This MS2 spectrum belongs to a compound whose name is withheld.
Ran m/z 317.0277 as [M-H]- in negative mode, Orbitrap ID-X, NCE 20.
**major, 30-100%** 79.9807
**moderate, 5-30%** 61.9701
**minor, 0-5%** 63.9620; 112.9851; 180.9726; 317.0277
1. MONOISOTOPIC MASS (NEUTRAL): 318.0354
2. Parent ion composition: C11H11ClFN4O2S-
3. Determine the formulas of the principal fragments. 79.9807 H2NO2S-; 61.9701 NOS-
4. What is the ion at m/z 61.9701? NOS-
5. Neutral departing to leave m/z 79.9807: C11H9ClFN3
6. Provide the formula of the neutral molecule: C11H12ClFN4O2S
7. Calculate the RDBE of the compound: 7
8. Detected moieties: sulfonamide; benzene ring; aryl fluoride; aryl chloride
9. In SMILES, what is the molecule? NS(=O)(=O)CCc1cn(Cc2ccc(F)c(Cl)c2)nn1
